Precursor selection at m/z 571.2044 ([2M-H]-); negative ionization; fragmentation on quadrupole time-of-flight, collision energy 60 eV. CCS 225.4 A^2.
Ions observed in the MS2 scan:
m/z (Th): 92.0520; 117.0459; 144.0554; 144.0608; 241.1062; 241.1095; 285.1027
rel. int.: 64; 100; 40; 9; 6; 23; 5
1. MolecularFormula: C14H14N4O3
2. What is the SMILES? O=C(O)C1CCN(C(=O)c2cnn(-c3ccccc3)n2)C1
3. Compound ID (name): 1-(2-phenyl-2H-1,2,3-triazole-4-carbonyl)pyrrolidine-3-carboxylic acid
